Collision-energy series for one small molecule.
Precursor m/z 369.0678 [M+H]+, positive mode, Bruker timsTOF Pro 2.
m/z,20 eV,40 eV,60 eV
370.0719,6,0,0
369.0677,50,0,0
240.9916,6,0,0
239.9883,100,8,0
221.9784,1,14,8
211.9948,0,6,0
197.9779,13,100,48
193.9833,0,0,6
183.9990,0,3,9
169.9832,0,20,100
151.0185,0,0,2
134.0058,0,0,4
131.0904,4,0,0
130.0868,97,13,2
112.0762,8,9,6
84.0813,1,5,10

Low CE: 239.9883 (C10H7ClNO2S+) most intense. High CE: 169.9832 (C7H5ClNS+) most intense.
{"formula": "C16H17ClN2O4S", "smiles": "O=C1Nc2cc(Cl)ccc2SC1CC(=O)N1CCCC(C(=O)O)C1"}
